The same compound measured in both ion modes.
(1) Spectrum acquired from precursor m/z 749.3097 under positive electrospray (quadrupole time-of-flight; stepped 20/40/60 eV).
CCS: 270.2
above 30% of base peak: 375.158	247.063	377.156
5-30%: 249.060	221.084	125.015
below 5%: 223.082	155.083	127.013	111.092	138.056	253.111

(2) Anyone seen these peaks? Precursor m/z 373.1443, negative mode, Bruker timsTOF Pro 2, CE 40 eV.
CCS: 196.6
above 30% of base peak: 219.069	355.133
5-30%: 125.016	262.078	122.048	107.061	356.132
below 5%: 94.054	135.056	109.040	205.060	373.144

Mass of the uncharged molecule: 374.1512 from 749.3097 as [2M+H]+; 374.1516 from 373.1443 as [M-H]-.
Q: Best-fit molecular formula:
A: C19H23ClN4O2
Q: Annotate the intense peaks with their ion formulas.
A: from the [M-H]- precursor, 355.133 C19H20ClN4O-; 262.078 C13H13ClN3O-; 219.069 C12H12ClN2-; 125.016 C7H6Cl-; 107.061 C6H7N2-
Q: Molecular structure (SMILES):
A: Cc1nn(Cc2ccc(Cl)cc2)c(C)c1C(=O)NC1CCC(C(N)=O)C1
